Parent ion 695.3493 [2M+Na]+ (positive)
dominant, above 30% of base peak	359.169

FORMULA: C16H24N4O4
FRAGMENTS: 359.169 C16H24N4NaO4+
SMILES: Cc1nc(C2CCCN(C(=O)CN3CCCCC(O)C3=O)C2)no1
INSTRUMENT: Bruker timsTOF Pro 2
COLLISION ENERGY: 20/40/60 eV combined
CCS: 249.6
